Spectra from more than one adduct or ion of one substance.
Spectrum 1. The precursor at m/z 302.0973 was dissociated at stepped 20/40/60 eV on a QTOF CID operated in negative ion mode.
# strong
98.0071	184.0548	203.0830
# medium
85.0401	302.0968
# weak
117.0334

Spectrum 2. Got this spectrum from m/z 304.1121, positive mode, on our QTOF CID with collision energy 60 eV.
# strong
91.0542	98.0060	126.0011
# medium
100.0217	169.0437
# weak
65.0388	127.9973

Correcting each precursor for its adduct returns 303.1046 from 302.0973 as [M-H]-, 303.1048 from 304.1121 as [M+H]+.
Anyone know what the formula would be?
C15H17N3O2S
Annotate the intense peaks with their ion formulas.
from the [M-H]- precursor, 203.0830 C11H11N2O2-; 184.0548 C7H10N3OS-; 98.0071 C4H4NS-; 85.0401 C3H5N2O-
Name:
N-{2-[(2-methyl-1,3-thiazol-5-yl)formamido]ethyl}-2-phenylacetamide
Best-matching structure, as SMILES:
Cc1ncc(C(=O)NCCNC(=O)Cc2ccccc2)s1
